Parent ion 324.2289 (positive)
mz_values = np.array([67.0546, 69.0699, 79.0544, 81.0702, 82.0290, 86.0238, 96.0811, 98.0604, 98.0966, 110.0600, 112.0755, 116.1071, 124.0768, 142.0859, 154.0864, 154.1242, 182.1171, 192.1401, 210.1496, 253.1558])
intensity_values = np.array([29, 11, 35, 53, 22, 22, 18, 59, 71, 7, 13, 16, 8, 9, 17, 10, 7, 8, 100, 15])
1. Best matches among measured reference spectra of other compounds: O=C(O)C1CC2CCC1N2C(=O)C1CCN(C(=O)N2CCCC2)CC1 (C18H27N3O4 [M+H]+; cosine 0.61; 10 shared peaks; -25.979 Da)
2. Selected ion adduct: [M+H]+
3. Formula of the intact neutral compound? C17H29N3O3
4. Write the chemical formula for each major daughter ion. 210.1496 C12H20NO2+; 98.0966 C6H12N+; 98.0604 C5H8NO+; 86.0238 C3H4NO2+; 82.0290 C4H4NO+; 81.0702 C6H9+; 79.0544 C6H7+; 67.0546 C5H7+
5. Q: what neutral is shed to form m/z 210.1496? C5H10N2O
6. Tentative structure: CCC1CN(C(=O)C2CCN(C(=O)N3CCCC3)CC2)CC1O
7. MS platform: Bruker timsTOF Pro 2
8. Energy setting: 60 eV
9. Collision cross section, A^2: 180.5
